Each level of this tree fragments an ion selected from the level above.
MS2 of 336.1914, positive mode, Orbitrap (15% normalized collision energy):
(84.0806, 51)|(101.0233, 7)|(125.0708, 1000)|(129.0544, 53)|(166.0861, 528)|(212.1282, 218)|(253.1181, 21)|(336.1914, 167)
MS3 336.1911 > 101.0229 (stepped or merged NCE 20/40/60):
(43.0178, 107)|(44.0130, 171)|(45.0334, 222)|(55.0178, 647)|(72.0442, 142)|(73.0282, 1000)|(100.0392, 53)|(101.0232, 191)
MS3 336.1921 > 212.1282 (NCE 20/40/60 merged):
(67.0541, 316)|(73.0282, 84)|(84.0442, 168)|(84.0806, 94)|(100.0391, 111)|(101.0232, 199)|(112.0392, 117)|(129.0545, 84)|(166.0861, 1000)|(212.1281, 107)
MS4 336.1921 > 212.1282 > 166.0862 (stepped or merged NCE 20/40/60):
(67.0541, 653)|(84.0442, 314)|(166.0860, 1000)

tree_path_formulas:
C17H26N3O4+ -(C13H21N3O)-> C4H5O3+
C17H26N3O4+ -(C6H8N2O)-> C11H18NO3+ -(C2H6O)-> C9H12NO2+
{"adduct": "[M+H]+", "formula": "C17H25N3O4", "smiles": "CCOC(=O)CCC(=O)N1CCC(Oc2cc(C)nc(C)n2)CC1"}
